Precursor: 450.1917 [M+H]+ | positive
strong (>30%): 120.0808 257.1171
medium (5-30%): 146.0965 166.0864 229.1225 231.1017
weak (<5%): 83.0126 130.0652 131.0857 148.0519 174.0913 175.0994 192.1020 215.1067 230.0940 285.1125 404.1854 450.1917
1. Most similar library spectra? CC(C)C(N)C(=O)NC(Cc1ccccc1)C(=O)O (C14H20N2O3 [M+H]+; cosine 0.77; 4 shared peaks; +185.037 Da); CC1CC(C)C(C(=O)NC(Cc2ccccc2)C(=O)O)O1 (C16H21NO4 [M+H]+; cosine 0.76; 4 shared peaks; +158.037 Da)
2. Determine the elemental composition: C26H27NO6
3. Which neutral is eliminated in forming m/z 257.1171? C10H11NO3
4. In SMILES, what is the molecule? C(Cc1ccccc1)(NC(=O)C(C)Oc1ccc2c3c(c(=O)oc2c1C)CCCC3)C(=O)O
5. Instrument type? Orbitrap ID-X
6. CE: NCE 30
